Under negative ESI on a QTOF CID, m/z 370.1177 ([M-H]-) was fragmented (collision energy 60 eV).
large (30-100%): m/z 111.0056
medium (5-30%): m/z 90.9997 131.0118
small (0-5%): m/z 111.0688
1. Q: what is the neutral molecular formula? C20H16F3N3O
2. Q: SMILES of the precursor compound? Cc1c(C2CC2)nn(-c2ccccc2)c1NC(=O)c1c(F)cc(F)cc1F
3. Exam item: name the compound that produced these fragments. N-(3-cyclopropyl-4-methyl-1-phenyl-1H-pyrazol-5-yl)-2,4,6-trifluorobenzamide
